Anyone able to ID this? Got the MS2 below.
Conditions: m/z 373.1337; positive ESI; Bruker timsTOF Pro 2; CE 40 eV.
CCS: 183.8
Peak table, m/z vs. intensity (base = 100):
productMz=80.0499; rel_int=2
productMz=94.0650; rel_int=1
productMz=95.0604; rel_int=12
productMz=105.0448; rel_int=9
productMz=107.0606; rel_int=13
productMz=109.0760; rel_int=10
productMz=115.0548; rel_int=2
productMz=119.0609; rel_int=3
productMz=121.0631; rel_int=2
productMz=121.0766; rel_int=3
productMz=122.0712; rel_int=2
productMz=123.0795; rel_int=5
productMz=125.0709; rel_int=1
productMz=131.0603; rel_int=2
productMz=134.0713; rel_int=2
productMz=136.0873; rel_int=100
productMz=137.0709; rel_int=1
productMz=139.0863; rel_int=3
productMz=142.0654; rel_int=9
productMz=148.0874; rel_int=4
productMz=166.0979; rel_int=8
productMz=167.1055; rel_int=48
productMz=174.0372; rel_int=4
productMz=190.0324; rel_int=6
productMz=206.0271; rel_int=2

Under [M+H]+, neutral M equals 373.1337 - 1.0073 = 372.1264 Da.
Elemental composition C18H20N4O3S (+2.2 ppm, RDBE 11), picked from 113 formulas within 10 ppm.
Assigned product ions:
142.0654 C10H8N+, loss of C8H13N3O3S
136.0873 C7H10N3+, loss of C11H11NO3S
109.0760 C6H9N2+, loss of C12H12N2O3S
107.0606 C6H7N2+, loss of C12H14N2O3S
95.0604 C5H7N2+, loss of C13H14N2O3S
Substructures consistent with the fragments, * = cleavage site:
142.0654 *c1cccc2cc(C)cnc12
109.0760 *CC(*)c1cnn(C)c1
107.0606 *CC(*)c1cnn(C)c1
95.0604 *C(*)c1cnn(C)c1
Structure: Cc1cnc2c(S(=O)(=O)N3CCOC(c4cnn(C)c4)C3)cccc2c1 (C18H20N4O3S).
